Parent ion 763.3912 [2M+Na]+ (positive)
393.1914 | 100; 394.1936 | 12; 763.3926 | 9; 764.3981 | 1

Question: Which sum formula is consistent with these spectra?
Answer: C20H26N4O3
Question: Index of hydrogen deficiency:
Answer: 10
Question: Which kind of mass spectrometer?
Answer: Bruker timsTOF Pro 2
Question: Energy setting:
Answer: 20 eV
Question: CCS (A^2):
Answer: 284.5
